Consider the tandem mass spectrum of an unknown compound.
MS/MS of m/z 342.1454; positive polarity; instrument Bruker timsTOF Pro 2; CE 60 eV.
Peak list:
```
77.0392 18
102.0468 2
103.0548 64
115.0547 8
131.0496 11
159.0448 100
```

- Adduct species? [M+H]+
- Note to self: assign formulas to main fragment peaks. 159.0448 C10H7O2+, 103.0548 C8H7+, 77.0392 C6H5+
- Can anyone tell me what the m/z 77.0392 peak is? C6H5+
- Are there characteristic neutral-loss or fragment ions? 77.0392 = phenyl
- Assigned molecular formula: C18H19N3O4
- Candidate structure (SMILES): COC1CC(c2nc(C)no2)N(C(=O)c2oc3ccccc3c2C)C1
